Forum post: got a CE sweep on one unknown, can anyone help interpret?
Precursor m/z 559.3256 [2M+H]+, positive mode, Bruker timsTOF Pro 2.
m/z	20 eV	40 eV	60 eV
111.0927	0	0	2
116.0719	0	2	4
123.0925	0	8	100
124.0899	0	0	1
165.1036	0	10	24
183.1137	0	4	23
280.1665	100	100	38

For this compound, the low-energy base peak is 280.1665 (C14H22N3O3+) and the high-energy base peak is 123.0925 (C7H11N2+).
Formula	C14H21N3O3
Smiles	OC(=O)CN(C(=O)CCc1c(C)nn(C)c1C)C1CC1
